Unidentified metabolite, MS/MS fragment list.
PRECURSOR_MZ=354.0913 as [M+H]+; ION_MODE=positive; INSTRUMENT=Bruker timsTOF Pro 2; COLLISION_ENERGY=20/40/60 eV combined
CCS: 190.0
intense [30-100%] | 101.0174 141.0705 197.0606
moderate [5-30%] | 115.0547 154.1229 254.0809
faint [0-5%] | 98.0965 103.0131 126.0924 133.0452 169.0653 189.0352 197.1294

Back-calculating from [M+H]+, 354.0913 - 1.0073 yields a neutral mass of 353.0840 Da.
Got 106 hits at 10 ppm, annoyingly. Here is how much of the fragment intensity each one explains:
C9H17FN7O3PS +1.4 ppm, 100%
C15H16FN3O4S -1.5 ppm, 100%
C18H15N3O3S +1.7 ppm, 99%
C16H17F2N3S2 +2.3 ppm, 96%
C14H14F2N5O2P -3.7 ppm, 100%
Fragment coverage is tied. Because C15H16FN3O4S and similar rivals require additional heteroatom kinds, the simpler C18H15N3O3S is chosen (+1.7 ppm; RDBE 13).
Going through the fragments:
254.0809 C15H12NO3+, loss of C3H4N2S
197.0606 C13H9O2+, loss of C5H7N3OS
169.0653 C12H9O+, loss of C6H7N3O2S
141.0705 C11H9+, loss of C7H7N3O3S
101.0174 C3H5N2S+, loss of C15H11NO3
Confirmed: O=C(CNC(=O)c1ccc(Oc2ccccc2)cc1)Nc1nccs1 (C18H15N3O3S).
